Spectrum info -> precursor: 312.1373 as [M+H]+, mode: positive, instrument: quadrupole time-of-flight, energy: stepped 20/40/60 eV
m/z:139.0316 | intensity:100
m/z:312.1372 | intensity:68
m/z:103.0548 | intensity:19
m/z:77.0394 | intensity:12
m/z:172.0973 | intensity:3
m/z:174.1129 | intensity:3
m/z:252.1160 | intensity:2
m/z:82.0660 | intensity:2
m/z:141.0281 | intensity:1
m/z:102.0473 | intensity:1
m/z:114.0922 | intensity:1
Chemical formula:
C16H22ClNO3
Structural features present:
ester, alcohol, methoxy, tertiary amine, benzene ring, piperidine, aryl chloride
What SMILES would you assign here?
COC(=O)C(O)C1CCN(Cc2ccc(C)c(Cl)c2)CC1
